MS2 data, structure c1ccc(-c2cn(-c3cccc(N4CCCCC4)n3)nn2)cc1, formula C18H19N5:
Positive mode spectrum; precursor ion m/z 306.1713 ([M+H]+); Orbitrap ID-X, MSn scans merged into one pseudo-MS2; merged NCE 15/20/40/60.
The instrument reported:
91.0541	7
132.0555	12
187.1104	8
207.0792	8
208.0870	19
209.0948	32
210.1026	18
278.1652	100
